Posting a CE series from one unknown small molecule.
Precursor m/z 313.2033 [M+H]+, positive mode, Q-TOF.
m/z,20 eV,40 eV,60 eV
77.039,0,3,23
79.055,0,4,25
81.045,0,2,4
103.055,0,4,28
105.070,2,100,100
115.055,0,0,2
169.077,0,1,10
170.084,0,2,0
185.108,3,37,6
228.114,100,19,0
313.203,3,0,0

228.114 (C13H14N3O+) dominates at low energy and 105.070 (C8H9+) at high energy.
Molecular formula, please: C18H24N4O. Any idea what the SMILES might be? CN(C(=O)NCc1nccn1CCc1ccccc1)C1CCC1.
